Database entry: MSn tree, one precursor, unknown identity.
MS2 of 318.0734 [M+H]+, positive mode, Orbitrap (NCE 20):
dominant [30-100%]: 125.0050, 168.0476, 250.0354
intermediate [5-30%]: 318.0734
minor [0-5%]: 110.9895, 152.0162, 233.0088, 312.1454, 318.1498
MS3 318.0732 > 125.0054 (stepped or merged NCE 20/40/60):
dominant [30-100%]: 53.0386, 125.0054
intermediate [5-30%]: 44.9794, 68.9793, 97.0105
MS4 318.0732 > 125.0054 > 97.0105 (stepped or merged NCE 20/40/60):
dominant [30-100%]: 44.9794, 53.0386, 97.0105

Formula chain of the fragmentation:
C15H16N3OS2+ -(C9H11N3S)-> C6H5OS+ -(CO)-> C5H5S+
formula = C15H15N3OS2
smiles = Cc1csc(C(=O)NCC(c2ccsc2)n2cccn2)c1
